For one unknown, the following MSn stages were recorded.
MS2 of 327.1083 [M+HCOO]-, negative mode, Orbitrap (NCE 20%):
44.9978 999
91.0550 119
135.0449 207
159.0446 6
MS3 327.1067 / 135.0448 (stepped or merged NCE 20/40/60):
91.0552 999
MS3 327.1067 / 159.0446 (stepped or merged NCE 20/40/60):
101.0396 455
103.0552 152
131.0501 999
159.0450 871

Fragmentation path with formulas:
C15H19O8-, minus C7H12O6 gives C8H7O2-
C15H19O8-, minus C5H12O6 gives C10H7O2-
Proposed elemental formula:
C14H18O6
Exam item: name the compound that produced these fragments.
Phenylacetyl 6-deoxy-alpha-L-talopyranoside
SMILES:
CC1OC(OC(=O)Cc2ccccc2)C(O)C(O)C1O
